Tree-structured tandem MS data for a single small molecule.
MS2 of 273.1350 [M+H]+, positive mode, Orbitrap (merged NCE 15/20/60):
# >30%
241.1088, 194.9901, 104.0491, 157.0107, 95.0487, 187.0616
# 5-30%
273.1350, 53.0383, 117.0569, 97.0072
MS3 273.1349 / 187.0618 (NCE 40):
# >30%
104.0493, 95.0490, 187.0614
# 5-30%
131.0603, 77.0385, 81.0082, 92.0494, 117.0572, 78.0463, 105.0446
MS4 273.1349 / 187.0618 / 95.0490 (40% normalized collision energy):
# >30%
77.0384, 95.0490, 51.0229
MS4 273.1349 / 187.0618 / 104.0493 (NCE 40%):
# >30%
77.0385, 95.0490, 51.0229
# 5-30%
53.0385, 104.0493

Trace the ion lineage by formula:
C14H17N4O2+, minus C5H10O gives C9H7N4O+, minus C3N4 gives C6H7O+
What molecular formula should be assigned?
C14H16N4O2
Structure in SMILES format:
COC(C(=O)Nc1cn(-c2ccccc2)nn1)C1CC1
